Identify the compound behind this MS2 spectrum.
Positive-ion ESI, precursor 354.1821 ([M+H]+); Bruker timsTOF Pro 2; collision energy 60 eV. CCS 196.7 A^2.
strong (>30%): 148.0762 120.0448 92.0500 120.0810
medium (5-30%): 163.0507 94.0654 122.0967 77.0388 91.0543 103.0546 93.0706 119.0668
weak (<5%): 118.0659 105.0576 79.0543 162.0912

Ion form [M+H]+; neutral M computed as 354.1821 - 1.0073 = 353.1748.
45 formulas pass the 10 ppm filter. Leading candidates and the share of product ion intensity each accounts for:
C17H24FN3O4 -0.7 ppm, 96%
C20H23N3O3 +2.5 ppm, 96%
C14H24N7O2P +5.4 ppm, 98%
C13H20FN9O2 +6.9 ppm, 96%
Coverage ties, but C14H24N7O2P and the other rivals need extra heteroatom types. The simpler C20H23N3O3 is right (+2.5 ppm; RDBE 11).
Fragment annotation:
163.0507 C8H7N2O2+, loss of C12H17NO
148.0762 C9H10NO+, loss of C11H14N2O2
122.0967 C8H12N+, loss of C12H12N2O3
120.0810 C8H10N+, loss of C12H14N2O3
120.0448 C7H6NO+, loss of C13H18N2O2
103.0546 C8H7+, loss of C12H17N3O3
94.0654 C6H8N+, loss of C14H16N2O3
92.0500 C6H6N+, loss of C14H18N2O3
77.0388 C6H5+, loss of C14H19N3O3; phenyl
Annotated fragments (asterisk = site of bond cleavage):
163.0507 *Nc1ccc2c(c1)oc(=O)n2C
148.0762 *C(=O)c1ccc(N(*)CC)cc1
122.0967 *c1ccc(N(*)CC)cc1
120.0810 *c1ccc(N(*)CC)cc1
Match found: C20H23N3O3 / c1cc2c(cc1NC(=O)c1ccc(N(CC)C(C)C)cc1)oc(=O)n2C
